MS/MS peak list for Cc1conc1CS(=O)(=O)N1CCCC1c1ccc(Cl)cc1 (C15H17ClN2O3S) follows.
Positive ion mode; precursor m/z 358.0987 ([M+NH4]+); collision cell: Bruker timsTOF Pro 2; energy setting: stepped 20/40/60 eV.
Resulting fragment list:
strong (>30%): 96.0448 [C5H6NO+] 206.1271
medium (5-30%): 157.9454
Collision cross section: 251.5
